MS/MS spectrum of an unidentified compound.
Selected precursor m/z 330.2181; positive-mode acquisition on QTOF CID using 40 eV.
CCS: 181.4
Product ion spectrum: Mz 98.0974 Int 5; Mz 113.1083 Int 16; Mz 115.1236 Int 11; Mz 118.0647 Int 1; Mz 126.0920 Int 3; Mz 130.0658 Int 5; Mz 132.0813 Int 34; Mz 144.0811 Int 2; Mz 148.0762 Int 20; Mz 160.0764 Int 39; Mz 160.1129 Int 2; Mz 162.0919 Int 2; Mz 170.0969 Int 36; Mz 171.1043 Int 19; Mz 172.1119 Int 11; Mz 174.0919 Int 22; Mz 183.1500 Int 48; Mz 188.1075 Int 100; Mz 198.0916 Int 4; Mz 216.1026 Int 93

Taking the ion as [M+H]+, the neutral mass is 330.2181 - 1.0073 = 329.2108 Da.
Formula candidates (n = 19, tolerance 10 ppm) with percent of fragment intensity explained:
C10H29FN7O2P +1.2 ppm, 66%
C19H27N3O2 +1.5 ppm, 93%
C9H25F2N9O2 +2.7 ppm, 68%
C14H28ClN7 +4.1 ppm, 61%
Formula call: C19H27N3O2 | +1.5 ppm | RDBE 8
With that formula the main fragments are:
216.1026 C13H14NO2+, loss of C6H14N2
188.1075 C12H14NO+, loss of C7H14N2O
183.1500 C10H19N2O+, loss of C9H9NO
174.0919 C11H12NO+, loss of C8H16N2O
171.1043 C12H13N+, loss of C7H15N2O2
170.0969 C12H12N+, loss of C7H16N2O2
160.0764 C10H10NO+, loss of C9H18N2O
148.0762 C9H10NO+, loss of C10H18N2O
132.0813 C9H10N+, loss of C10H18N2O2
Assign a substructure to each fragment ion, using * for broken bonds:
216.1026 *C(=O)CCCN1C(=O)CCc2ccccc21
188.1075 *CCCN1C(=O)CCc2ccccc21
183.1500 *CCCC(=O)N1CC(C)NC(C)C1
174.0919 *CCN1C(=O)CCc2ccccc21
Correct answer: CC1CN(C(=O)CCCN2C(=O)CCc3ccccc32)CC(C)N1 with formula C19H27N3O2
